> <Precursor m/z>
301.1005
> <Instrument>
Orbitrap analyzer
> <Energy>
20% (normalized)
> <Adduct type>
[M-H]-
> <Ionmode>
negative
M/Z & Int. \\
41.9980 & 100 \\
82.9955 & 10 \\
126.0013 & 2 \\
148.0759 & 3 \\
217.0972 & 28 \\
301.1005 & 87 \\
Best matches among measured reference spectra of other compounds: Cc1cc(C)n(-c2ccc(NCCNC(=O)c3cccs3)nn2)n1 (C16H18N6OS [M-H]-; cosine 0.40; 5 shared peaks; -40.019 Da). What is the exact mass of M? 302.1089. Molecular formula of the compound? C16H18N2O2S. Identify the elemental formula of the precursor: C16H17N2O2S-. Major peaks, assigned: 217.0972 C12H13N2O2-; 82.9955 C4H3S-; 41.9980 CNO-. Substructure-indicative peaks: 41.9980 = cyanate. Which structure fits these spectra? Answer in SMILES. Cc1ccc(C(=O)NCCNC(=O)c2cccs2)cc1C.
